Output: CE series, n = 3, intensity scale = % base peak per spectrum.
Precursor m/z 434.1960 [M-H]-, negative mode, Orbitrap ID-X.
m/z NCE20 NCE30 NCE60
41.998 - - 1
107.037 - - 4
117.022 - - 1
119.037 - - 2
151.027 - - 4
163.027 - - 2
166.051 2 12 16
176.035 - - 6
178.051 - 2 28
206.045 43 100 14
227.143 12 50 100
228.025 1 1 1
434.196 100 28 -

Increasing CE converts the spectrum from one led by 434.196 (C26H28NO5-) to one led by 227.143 (C16H19O-).
1. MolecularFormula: C26H29NO5
2. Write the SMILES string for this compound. COC(=O)c1ccc(O)c(NC(=O)COc2ccc(C34CC5CC(CC(C5)C3)C4)cc2)c1
